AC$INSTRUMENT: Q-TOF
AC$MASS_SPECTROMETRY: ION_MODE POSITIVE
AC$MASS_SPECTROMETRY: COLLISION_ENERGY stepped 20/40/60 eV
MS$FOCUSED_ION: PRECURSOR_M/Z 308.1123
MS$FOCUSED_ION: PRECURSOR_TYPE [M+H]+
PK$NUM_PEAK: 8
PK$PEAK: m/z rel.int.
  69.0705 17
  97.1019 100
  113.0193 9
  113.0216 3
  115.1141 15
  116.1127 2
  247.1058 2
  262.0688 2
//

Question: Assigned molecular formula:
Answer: C13H19F2NO3S
Question: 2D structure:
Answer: CC(C)(C)C(CCO)NS(=O)(=O)c1ccc(F)c(F)c1
